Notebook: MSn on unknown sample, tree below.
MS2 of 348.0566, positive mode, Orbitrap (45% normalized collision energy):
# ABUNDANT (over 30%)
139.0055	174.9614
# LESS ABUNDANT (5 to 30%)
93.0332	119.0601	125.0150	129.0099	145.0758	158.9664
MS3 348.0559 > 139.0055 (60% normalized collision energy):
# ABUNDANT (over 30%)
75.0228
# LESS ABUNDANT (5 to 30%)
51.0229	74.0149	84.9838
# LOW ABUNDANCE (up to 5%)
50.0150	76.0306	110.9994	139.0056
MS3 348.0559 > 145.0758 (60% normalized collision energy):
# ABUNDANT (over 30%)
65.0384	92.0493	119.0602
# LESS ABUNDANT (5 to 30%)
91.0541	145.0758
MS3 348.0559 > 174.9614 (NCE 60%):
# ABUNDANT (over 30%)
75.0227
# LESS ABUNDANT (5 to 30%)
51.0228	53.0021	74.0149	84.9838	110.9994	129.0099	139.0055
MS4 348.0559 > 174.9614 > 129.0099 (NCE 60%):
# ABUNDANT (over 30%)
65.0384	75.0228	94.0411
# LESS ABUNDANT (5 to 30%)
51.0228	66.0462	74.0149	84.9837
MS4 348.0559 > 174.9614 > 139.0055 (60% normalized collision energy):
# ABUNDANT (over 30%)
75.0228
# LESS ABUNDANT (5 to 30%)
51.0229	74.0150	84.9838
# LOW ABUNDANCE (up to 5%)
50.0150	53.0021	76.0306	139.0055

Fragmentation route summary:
C16H15ClN3O2S+ -(C7H6ClNO2S)-> C9H9N2+
C16H15ClN3O2S+ -(C10H11N3)-> C6H4ClO2S+
{"adduct": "[M+H]+", "formula": "C16H14ClN3O2S", "smiles": "O=S(=O)(c1ccccc1Cl)N1CC(n2cnc3ccccc32)C1"}
